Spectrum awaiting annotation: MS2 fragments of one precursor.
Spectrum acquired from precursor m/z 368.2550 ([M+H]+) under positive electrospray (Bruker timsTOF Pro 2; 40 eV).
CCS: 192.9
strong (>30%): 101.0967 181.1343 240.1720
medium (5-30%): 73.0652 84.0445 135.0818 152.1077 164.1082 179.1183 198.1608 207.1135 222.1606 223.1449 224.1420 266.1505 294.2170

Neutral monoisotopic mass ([M+H]+): 368.2550 - 1.0073 = 367.2477 Da
Accurate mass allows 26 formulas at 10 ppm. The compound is C19H33N3O4 (+1.7 ppm, 5 rings plus double bonds).
Consistent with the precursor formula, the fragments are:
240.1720 C12H22N3O2+, loss of C7H12O2
223.1449 C12H19N2O2+, loss of C7H15NO2
181.1343 C10H17N2O+, loss of C9H17NO3
152.1077 C9H14NO+, loss of C10H20N2O3
101.0967 C6H13O+, loss of C13H21N3O3
With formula C19H33N3O4, the structure that explains the spectrum is C1(C2NC(=O)CCC2NC(C)=O)CCN(C(=O)C(CCC)OCC)CC1.
